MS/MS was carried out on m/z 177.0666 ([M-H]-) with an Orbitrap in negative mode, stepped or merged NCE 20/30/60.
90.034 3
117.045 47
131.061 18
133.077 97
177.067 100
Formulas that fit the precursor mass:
C9H10N2O2 (-2.0 ppm), C4H11ClN6 (+2.8 ppm)
Deduce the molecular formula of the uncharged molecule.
C9H10N2O2
Major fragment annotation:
133.077 C8H9N2-; 131.061 C8H7N2-; 117.045 C7H5N2-; 90.034 C6H4N-
Structure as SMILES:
O=C(O)C1CCc2ncncc2C1
